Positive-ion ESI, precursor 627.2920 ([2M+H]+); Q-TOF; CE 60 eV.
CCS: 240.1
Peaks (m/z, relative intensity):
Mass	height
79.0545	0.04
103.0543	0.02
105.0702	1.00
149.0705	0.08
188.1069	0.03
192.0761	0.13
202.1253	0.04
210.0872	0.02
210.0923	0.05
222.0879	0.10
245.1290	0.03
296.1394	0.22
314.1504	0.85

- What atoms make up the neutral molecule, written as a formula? C17H19N3O3
- Precursor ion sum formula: C34H39N6O6+
- Assign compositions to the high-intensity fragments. 314.1504 C17H20N3O3+; 296.1394 C17H18N3O2+; 245.1290 C14H17N2O2+; 222.0879 C10H12N3O3+; 192.0761 C9H10N3O2+; 149.0705 C8H9N2O+; 105.0702 C8H9+; 79.0545 C6H7+
- RDB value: 10
- Which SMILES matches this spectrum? O=C(NCC1CC(=O)N(CCc2ccccc2)C1)c1ccon1
